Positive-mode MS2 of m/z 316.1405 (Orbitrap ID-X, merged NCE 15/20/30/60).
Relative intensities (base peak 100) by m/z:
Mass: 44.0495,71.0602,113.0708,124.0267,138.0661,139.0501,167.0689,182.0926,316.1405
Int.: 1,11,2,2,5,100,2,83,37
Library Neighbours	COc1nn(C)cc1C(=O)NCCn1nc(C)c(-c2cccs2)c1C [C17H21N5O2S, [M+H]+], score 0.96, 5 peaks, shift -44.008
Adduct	[M+H]+
Formula	C15H17N5O3
Fragments	182.0926 C8H12N3O2+, 139.0501 C6H7N2O2+, 71.0602 C3H7N2+
Smiles	C(=O)(NCCn1cc(-c2ccco2)cn1)c1cn(C)nc1OC
